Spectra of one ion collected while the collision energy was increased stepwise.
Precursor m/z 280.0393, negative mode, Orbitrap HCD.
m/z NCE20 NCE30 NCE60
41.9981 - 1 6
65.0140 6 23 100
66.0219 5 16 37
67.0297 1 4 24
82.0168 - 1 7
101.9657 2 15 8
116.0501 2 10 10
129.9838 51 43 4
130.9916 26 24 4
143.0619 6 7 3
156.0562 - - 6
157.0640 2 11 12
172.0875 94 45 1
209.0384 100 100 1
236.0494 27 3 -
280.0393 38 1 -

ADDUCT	[M-H]-
FRAGMENTS	236.0494 C10H10N3O2S-, 130.9916 C3H3N2O2S-, 129.9838 C3H2N2O2S-, 116.0501 C8H6N-, 67.0297 C3H3N2-, 66.0219 C3H2N2-, 65.0140 C3HN2-
FORMULA	C11H11N3O4S
SMILES	CN(c1ccccc1C(=O)O)S(=O)(=O)c1cn[nH]c1
